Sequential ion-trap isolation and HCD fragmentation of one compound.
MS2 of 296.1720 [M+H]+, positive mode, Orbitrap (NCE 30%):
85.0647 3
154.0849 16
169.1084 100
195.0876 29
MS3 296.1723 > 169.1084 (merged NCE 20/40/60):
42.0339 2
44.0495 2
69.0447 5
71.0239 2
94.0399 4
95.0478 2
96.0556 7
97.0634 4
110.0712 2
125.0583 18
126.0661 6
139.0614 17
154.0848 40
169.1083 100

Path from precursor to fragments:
C13H22N5O3+ -(C6H9NO2)-> C7H13N4O+
Molecular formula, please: C13H21N5O3
Structure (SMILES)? N(C(=O)NC1(C)CCOC1)c1c(OC)ncnc1N(C)C
